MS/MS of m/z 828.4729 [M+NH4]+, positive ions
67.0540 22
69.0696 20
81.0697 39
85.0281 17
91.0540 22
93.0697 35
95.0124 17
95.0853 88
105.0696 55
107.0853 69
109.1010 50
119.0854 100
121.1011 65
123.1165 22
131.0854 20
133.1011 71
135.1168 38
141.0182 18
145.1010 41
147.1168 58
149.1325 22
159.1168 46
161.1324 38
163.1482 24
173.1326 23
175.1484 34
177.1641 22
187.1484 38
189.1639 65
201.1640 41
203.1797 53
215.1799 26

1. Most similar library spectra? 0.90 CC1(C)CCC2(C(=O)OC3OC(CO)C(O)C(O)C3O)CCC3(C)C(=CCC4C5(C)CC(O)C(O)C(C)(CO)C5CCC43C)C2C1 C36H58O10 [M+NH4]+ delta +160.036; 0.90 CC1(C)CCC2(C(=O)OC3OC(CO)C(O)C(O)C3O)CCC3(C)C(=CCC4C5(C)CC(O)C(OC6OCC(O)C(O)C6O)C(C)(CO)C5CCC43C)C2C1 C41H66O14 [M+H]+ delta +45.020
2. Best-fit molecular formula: C42H66O15
3. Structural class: Prenol lipids / Terpene glycosides
4. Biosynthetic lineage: Terpenoids > Triterpenoids > Oleanane triterpenoids
5. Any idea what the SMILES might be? CC1(C)CCC2(C(=O)OC3OC(CO)C(O)C(O)C3O)CCC3(C)C(=CCC4C5(C)CC(O)C(OC6OC(C(=O)O)C(O)C(O)C6O)C(C)(C)C5CCC43C)C2C1
6. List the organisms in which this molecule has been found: Galium rivale
7. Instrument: Orbitrap ID-X
8. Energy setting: NCE 60
